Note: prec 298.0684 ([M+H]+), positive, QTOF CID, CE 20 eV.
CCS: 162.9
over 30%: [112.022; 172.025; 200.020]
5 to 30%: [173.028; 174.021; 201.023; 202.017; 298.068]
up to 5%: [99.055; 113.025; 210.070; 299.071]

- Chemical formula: C12H15N3O2S2
- Fragment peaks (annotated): 200.020 C8H10NOS2+, 172.025 C7H10NS2+, 112.022 C5H6NS+, 99.055 C4H7N2O+
- Structure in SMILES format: Cc1cc(NC(=O)C(C)SCc2csc(C)n2)on1
